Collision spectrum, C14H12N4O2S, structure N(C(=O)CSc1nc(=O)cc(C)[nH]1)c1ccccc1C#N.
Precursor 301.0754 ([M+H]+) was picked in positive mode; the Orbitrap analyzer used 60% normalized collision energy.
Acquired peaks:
#1 m/z=55.018 rel_int=21
#2 m/z=67.017 rel_int=2
#3 m/z=96.044 rel_int=100
#4 m/z=126.001 rel_int=2 label=C5H4NOS+
#5 m/z=131.060 rel_int=2 label=C8H7N2+
#6 m/z=132.044 rel_int=2 label=C8H6NO+
#7 m/z=147.055 rel_int=2 label=C8H7N2O+
#8 m/z=155.027 rel_int=15 label=C6H7N2OS+
#9 m/z=191.028 rel_int=3 label=C9H7N2OS+
